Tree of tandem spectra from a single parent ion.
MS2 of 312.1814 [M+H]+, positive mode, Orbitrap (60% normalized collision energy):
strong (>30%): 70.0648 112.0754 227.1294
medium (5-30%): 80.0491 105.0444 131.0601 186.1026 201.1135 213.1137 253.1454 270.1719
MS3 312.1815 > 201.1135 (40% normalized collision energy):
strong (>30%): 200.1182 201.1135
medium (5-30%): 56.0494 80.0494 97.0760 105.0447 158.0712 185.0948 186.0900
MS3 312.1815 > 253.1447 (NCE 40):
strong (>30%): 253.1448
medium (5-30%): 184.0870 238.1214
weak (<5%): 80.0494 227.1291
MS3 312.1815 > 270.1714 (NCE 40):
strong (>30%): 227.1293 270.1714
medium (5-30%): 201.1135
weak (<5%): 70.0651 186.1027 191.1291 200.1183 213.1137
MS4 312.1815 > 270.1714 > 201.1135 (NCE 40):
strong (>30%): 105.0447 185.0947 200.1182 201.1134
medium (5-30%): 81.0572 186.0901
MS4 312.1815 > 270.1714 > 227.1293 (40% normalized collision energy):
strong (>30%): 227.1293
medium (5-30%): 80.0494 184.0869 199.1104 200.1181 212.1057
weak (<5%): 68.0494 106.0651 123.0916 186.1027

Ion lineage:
C17H22N5O+ -(C6H9NO)-> C11H13N4+
C17H22N5O+ -(C2H5NO)-> C15H17N4+
C17H22N5O+ -(C2H2O)-> C15H20N5+ -(C4H7N)-> C11H13N4+
C17H22N5O+ -(C2H2O)-> C15H20N5+ -(C2H5N)-> C13H15N4+
1. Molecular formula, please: C17H21N5O
2. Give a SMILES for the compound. CCc1cc(N2CCN(C(C)=O)CC2)nc(-c2ccncc2)n1
